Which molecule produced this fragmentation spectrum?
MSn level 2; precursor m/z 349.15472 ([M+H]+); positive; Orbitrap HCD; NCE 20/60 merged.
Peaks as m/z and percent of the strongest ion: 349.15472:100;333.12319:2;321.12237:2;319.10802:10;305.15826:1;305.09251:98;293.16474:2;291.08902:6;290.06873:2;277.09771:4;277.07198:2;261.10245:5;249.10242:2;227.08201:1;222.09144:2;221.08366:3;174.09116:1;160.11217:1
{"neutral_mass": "348.1474", "precursor_ion": "C21H21N2O3+", "fragments": "319.10802 C19H15N2O3+; 305.09251 C18H13N2O3+; 261.10245 C17H13N2O+", "neutral_losses": "C4H8O2 (C4H8O2) to 261.10245", "formula": "C21H20N2O3", "rdbe": "13", "groups": "aniline nitrogen, benzene ring", "smiles": "CCN(CC)c1ccc2cc(-c3nc4cc(C)ccc4o3)c(=O)oc2c1"}
